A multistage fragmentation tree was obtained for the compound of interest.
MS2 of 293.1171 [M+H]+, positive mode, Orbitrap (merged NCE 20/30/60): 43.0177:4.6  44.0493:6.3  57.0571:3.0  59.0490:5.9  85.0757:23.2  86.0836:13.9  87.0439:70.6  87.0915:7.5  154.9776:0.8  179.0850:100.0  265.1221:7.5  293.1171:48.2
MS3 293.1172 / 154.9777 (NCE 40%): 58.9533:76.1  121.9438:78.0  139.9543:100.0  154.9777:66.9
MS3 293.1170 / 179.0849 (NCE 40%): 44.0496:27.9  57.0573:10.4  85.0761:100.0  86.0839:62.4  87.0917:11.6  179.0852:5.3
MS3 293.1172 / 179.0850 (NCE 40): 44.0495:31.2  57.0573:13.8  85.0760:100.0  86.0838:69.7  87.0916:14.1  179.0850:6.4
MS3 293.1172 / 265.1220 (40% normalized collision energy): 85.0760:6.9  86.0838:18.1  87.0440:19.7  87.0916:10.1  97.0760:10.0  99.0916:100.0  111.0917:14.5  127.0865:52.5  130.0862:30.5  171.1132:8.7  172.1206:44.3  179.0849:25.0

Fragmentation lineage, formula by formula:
C11H21N2O5S+, minus C5H6O3 gives C6H15N2O2S+
C11H21N2O5S+, minus C5H6O3 gives C6H15N2O2S+
C11H21N2O5S+, minus CO gives C10H21N2O4S+
Q: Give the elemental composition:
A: C11H20N2O5S
Q: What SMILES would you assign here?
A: C1CN(S(=O)(=O)CC)CCN1C(=O)C1COCCO1
